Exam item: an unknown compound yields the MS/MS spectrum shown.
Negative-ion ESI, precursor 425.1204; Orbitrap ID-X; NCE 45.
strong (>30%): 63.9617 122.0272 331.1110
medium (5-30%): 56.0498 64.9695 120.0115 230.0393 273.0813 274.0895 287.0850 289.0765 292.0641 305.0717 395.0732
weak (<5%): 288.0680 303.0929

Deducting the [M-H]- adduct from the precursor gives 425.1204 + 1.0073 = 426.1277 Da.
Neutral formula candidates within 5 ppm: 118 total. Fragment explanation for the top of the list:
C11H21F2N10O2PS +0.3 ppm, 100%
C20H19FN6O2S +0.6 ppm, 100%
C12H20F6N6O2S +1.0 ppm, 98%
C19H26N2O5S2 -1.5 ppm, 100%
Tied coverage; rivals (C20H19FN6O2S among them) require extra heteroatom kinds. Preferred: C19H26N2O5S2, -1.5 ppm, RDBE 8.
With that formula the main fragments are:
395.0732 C17H19N2O5S2-, loss of C2H6
289.0765 C15H15NO3S-, loss of C4H10NO2S
122.0272 C3H8NO2S-, loss of C16H17NO3S
120.0115 C3H6NO2S-, loss of C16H19NO3S
64.9695 HO2S-, loss of C19H24N2O3S
63.9617 O2S-, loss of C19H25N2O3S
56.0498 C3H6N-, loss of C16H19NO5S2
It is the C19H26N2O5S2 compound drawn as COc1ccc(-c2ccc(S(=O)(=O)NC(C)C)cc2)c(S(=O)(=O)NC(C)C)c1.
